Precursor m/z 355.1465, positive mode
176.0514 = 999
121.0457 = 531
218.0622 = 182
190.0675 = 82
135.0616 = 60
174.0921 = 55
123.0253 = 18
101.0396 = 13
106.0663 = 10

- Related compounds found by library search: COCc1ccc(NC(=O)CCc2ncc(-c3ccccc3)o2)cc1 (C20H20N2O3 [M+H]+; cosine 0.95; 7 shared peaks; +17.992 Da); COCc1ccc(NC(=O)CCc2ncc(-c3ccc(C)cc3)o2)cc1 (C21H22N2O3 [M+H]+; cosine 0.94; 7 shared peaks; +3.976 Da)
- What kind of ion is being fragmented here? [M+H]+
- Composition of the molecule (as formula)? C20H19FN2O3
- Calculated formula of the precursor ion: C20H20FN2O3+
- Assigned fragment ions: 218.0622 C12H9FNO2+, 190.0675 C11H9FNO+, 176.0514 C10H7FNO+
- Enter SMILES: COCc1ccc(NC(=O)CCc2ncc(-c3ccc(F)cc3)o2)cc1
- MS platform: Bruker timsTOF Pro 2
- CE: 40 eV
- CCS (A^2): 194.7
